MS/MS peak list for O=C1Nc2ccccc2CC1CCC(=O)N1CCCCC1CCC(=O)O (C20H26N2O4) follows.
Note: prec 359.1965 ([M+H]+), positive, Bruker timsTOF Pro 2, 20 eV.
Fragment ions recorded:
140.108 (2), 158.118 (79), 174.092 (11), 202.087 (100), 359.198 (60)
CCS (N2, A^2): 185.6
